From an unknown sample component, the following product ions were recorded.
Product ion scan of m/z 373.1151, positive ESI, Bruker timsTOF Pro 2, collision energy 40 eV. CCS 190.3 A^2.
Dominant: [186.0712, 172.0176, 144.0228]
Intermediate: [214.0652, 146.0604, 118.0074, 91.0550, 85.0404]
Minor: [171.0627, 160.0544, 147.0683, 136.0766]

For [M+H]+ the neutral molecule weighs 373.1151 - 1.0073 = 372.1078.
Of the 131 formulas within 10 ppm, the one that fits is C15H18F2N4O3S (+2.8 ppm, RDBE 8).
Reading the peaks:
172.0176 C5H6N3O2S+, loss of C10H13F2NO
160.0544 C5H10N3OS+, loss of C10H9F2NO2
146.0604 C9H8NO+, loss of C6H11F2N3O2S
144.0228 C4H6N3OS+, loss of C11H13F2NO2
118.0074 C2H4N3OS+, loss of C13H15F2NO2
Cleaved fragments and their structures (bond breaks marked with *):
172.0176 *C(=O)C(C)Sc1nnc(O)n1*
160.0544 *Sc1nnc(O)n1CCC
146.0604 *c1ccc(NC(=O)C(*)C)cc1
118.0074 *Sc1nnc(O)n1*
Conclusion: N-[4-(difluoromethoxy)phenyl]-2-[(5-hydroxy-4-propyl-4H-1,2,4-triazol-3-yl)sulfanyl]propanamide, C15H18F2N4O3S, CCCn1c(O)nnc1SC(C)C(=O)Nc1ccc(OC(F)F)cc1.
